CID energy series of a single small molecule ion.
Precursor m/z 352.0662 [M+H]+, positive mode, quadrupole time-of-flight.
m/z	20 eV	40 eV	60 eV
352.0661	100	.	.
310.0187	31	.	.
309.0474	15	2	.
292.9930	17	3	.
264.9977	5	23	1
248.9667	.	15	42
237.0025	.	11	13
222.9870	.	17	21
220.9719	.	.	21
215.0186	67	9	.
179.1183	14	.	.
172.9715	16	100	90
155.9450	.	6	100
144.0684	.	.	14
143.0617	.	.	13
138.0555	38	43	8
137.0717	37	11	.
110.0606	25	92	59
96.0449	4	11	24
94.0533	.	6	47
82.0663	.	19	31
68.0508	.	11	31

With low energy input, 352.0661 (C15H19BrN3O2+) is the prominent product ion; with high energy input, 155.9450 (C5H3BrN+) is.
1. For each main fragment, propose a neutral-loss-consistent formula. 310.0187 C12H13BrN3O2+; 292.9930 C12H10BrN2O2+; 237.0025 C10H10BrN2+; 222.9870 C9H8BrN2+; 220.9719 C9H6BrN2+; 215.0186 C8H12BrN2+; 179.1183 C10H15N2O+; 172.9715 C5H6BrN2+
2. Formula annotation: C15H18BrN3O2
3. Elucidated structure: Cc1noc(C)c1CC(=O)N(c1ccc(Br)cn1)C(C)C
4. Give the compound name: N-(5-bromopyridin-2-yl)-2-(3,5-dimethyl-1,2-oxazol-4-yl)-N-(propan-2-yl)acetamide
